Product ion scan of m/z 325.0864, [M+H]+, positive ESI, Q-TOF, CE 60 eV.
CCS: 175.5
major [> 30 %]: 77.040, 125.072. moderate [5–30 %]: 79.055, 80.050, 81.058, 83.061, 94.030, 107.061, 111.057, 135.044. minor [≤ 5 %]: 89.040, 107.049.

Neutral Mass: 324.0780
Formula: C14H16N2O5S
Precursor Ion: C14H17N2O5S+
Fragments: 125.072 C6H9N2O+, 94.030 C5H4NO+, 83.061 C4H7N2+, 79.055 C6H7+, 77.040 C6H5+
Smiles: CCc1noc(C)c1NS(=O)(=O)c1ccc(C(=O)O)c(C)c1
